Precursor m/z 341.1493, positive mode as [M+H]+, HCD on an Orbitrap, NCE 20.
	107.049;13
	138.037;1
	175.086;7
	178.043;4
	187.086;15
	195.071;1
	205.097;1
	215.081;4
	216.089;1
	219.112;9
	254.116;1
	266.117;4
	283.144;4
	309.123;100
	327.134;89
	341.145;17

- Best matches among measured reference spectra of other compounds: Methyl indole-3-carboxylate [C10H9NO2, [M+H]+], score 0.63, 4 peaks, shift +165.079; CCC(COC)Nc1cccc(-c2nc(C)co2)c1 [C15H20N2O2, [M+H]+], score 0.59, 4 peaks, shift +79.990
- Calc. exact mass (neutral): 340.1423
- Assigned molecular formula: C19H20N2O4
- Assign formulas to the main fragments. 327.134 C18H19N2O4+; 309.123 C18H17N2O3+; 266.117 C17H16NO2+; 219.112 C12H15N2O2+; 215.081 C12H11N2O2+; 187.086 C11H11N2O+; 175.086 C10H11N2O+; 107.049 C7H7O+
- Determine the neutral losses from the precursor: CH4O (methanol) to 309.123
- Propose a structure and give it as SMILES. COC(=O)N1CCc2ccc(NC(=O)COc3ccccc3)cc2C1
